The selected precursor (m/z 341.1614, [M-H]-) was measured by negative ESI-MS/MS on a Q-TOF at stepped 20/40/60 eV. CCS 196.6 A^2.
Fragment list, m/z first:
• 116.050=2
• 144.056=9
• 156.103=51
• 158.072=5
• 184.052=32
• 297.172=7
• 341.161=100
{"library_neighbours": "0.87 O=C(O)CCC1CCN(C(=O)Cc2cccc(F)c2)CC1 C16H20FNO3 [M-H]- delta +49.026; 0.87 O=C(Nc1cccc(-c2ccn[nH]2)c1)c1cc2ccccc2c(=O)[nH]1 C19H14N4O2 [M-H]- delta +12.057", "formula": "C18H22N4O3", "neutral_losses": "CO2 (carbon dioxide) to 297.172", "smiles": "O=C(O)CCC1CCCN(C(=O)Cn2cnc(-c3ccccc3)n2)C1", "name": "3-{1-[2-(3-phenyl-1H-1,2,4-triazol-1-yl)acetyl]piperidin-3-yl}propanoic acid"}
